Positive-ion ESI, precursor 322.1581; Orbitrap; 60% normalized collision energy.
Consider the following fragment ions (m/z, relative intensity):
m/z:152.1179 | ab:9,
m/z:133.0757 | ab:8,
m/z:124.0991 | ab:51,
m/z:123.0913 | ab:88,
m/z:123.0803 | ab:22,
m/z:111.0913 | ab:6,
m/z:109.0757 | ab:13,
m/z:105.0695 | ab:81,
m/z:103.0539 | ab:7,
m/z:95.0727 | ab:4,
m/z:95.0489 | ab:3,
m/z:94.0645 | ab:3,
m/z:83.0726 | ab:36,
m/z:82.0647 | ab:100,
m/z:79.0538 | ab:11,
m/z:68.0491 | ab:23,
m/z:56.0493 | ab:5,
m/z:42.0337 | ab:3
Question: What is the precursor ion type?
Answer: [M+H]+
Question: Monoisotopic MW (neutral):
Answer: 321.1511
Question: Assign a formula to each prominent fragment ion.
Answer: 124.0991 C7H12N2+, 123.0913 C7H11N2+, 105.0695 C8H9+
Question: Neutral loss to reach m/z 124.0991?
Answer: C9H12NO2S
Question: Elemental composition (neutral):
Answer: C16H23N3O2S
Question: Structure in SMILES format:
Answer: Cn1nc(C)c(CN(C)S(=O)(=O)c2cc(C)ccc2C)c1C
